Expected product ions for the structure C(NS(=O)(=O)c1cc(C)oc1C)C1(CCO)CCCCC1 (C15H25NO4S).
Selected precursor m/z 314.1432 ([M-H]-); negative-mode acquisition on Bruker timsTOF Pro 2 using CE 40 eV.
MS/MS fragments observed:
Large (above 30% of base peak)	154.1236, 156.1390, 202.0903
Medium (5-30%)	64.9702, 95.0501, 152.1079, 159.0125, 174.0242, 220.1018, 314.1431
Small (below 5%)	63.9632, 79.9574, 97.0653, 125.0983, 218.0840, 296.1344
